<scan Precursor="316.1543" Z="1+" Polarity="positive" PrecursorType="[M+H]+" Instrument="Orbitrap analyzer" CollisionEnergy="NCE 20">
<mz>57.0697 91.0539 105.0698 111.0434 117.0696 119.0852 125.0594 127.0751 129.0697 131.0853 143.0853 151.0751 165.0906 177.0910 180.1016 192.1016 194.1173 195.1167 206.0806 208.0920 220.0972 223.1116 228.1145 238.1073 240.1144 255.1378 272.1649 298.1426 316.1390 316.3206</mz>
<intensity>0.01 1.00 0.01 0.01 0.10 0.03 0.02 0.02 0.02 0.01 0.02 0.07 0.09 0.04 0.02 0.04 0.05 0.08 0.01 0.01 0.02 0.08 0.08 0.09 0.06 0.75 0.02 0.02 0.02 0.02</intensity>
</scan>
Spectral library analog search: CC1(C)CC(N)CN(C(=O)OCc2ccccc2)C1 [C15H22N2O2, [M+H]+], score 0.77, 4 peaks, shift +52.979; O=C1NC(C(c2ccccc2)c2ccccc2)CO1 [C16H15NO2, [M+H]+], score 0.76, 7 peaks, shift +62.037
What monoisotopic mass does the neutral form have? 315.1471
Proposed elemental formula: C18H21NO4
Peak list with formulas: 238.1073 C12H16NO4+, 194.1173 C11H16NO2+, 192.1016 C11H14NO2+, 165.0906 C10H13O2+, 151.0751 C9H11O2+, 119.0852 C9H11+, 117.0696 C9H9+, 91.0539 C7H7+
Compound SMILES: COc1ccc(CCNC(=O)OCc2ccccc2)cc1OC
